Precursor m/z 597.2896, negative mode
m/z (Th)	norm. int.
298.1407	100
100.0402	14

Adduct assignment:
[2M-H]-
Elemental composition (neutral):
C13H21N3O5
Can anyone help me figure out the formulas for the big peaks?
298.1407 C13H20N3O5-, 100.0402 C4H6NO2-
Structure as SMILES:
CCOC(=O)N1CCC(NC(=O)N2CC(C(=O)O)C2)CC1
Give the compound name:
1-{[1-(ethoxycarbonyl)piperidin-4-yl]carbamoyl}azetidine-3-carboxylic acid
MS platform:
Bruker timsTOF Pro 2
Energy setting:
20 eV
Collision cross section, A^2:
248.2
